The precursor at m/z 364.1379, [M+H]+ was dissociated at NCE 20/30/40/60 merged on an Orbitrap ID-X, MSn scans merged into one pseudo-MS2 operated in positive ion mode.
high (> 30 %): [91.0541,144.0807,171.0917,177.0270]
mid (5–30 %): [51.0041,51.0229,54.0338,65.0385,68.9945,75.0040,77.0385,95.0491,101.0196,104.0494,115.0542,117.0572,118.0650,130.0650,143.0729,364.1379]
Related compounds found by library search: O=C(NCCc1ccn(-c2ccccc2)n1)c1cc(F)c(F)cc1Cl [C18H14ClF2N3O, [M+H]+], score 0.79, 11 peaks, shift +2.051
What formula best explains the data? C17H16F3N5O
State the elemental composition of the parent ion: C17H17F3N5O+
Q: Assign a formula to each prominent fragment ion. 177.0270 C6H4F3N2O+, 171.0917 C11H11N2+, 77.0385 C6H5+
Any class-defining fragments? 77.0385 = phenyl
Please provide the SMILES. Cn1cc(C(=O)NCCc2ccn(-c3ccccc3)n2)c(C(F)(F)F)n1
